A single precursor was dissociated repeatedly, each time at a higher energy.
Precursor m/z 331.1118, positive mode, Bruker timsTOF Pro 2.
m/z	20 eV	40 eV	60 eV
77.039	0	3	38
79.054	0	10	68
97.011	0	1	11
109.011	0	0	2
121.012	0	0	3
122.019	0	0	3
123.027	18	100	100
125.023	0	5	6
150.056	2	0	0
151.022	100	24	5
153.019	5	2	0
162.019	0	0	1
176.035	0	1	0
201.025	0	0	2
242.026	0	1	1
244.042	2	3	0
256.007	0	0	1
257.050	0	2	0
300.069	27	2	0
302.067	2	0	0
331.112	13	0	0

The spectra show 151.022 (C8H7OS+) as the strongest signal at low energy, with 123.027 (C7H7S+) taking its place at high energy.
In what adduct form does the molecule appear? [M+H]+. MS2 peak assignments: 300.069 C16H14NO3S+, 151.022 C8H7OS+, 123.027 C7H7S+, 97.011 C5H5S+, 79.054 C6H7+, 77.039 C6H5+. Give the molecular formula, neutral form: C17H18N2O3S. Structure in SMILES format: c1cc(C(=O)NC)cc(NC(=O)c2sccc2C2CC2)c1OC. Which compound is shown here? 3-cyclopropyl-N-[2-methoxy-5-(methylcarbamoyl)phenyl]thiophene-2-carboxamide.
